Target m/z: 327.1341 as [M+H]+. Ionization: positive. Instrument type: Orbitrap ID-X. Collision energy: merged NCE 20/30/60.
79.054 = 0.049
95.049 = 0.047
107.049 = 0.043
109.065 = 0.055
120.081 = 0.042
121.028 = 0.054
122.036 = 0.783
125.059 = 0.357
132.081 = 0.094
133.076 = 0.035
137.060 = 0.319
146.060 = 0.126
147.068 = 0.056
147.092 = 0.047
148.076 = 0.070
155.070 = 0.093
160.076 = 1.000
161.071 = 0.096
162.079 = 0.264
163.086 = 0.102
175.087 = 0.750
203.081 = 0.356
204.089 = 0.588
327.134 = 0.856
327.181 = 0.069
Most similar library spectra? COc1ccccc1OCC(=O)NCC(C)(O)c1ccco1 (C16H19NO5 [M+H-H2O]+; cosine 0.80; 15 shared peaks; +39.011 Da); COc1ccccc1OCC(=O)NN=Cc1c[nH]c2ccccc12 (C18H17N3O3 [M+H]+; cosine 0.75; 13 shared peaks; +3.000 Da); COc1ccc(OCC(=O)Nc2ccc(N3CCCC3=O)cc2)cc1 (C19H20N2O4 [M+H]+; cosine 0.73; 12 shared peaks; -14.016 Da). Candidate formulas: C18H18N2O4 (+0.5 ppm), C18H24ClFS (-0.9 ppm), C14H22F3O3P (+2.9 ppm), C16H23O5P (-4.6 ppm); 25 CHNOPSFCl formulas within 5 ppm. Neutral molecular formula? C18H18N2O4. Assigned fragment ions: 175.087 C10H11N2O+, 160.076 C10H10NO+, 122.036 C7H6O2+. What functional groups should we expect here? amide, lactam, methoxy, benzene ring. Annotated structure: CN1C(=O)Cc2cc(NC(=O)COc3ccccc3OC)ccc21.
